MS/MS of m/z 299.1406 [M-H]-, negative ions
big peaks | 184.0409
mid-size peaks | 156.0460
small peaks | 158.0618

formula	C17H20N2O3
fragments	184.0409 C11H6NO2-; 156.0460 C10H6NO-
smiles	CN(CC1CC(O)C1)C(=O)Cc1cc2ccccc2[nH]c1=O
instrument	Bruker timsTOF Pro 2
collision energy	40 eV
ccs	168.4
